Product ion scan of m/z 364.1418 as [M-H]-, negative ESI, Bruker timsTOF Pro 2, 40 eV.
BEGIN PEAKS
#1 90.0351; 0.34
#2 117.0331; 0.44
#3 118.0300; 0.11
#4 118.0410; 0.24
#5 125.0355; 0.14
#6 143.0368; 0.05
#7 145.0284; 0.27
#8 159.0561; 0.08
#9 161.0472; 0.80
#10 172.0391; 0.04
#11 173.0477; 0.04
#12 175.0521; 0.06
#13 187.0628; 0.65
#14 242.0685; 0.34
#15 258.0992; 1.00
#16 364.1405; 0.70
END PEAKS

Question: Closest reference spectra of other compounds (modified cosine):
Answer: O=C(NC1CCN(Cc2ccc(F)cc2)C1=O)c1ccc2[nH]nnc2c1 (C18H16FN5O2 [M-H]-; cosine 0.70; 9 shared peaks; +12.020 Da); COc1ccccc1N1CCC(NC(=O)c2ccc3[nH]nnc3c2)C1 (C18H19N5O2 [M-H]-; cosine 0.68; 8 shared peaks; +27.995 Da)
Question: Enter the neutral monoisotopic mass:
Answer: 365.1488
Question: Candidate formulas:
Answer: C19H19N5O3 (+0.8 ppm), C12H27F3N3O2PS (-6.3 ppm), C12H24FN7OS2 (+6.3 ppm), C13H24ClN5O5 (+6.8 ppm), C14H25FN3O5P (-6.9 ppm); 70 CHNOPSFCl formulas within 10 ppm
Question: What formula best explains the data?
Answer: C19H19N5O3
Question: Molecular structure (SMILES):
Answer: COc1ccc(CN2CCC(NC(=O)c3ccc4[nH]nnc4c3)C2=O)cc1
